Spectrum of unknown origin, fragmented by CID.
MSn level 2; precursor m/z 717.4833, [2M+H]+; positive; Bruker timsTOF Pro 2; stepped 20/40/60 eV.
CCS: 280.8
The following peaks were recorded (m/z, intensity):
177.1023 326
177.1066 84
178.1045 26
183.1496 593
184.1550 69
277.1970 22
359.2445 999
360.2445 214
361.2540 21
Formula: C20H30N4O2
Groups: amide; piperidine; pyrazole
Smiles: CC1CC1C(=O)NC1CCN(C(=O)c2c[nH]nc2C2CCCCC2)CC1
